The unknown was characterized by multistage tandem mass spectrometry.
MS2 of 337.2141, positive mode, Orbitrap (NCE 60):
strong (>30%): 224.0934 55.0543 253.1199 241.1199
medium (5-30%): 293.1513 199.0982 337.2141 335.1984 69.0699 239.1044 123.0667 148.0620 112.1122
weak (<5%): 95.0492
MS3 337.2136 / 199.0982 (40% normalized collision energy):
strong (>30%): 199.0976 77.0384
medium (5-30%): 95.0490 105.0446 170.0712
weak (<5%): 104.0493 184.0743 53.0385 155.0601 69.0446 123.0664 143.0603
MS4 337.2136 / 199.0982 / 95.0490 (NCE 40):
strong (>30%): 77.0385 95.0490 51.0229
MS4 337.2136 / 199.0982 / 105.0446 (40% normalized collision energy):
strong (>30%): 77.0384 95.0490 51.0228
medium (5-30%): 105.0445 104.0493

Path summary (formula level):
C19H25N6+, minus C8H14N2 gives C11H11N4+
Ion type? [M+H]+. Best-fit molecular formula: C19H24N6. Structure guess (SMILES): CC1CC(C)CN(c2nc(Nc3ccccc3)c3cnn(C)c3n2)C1.
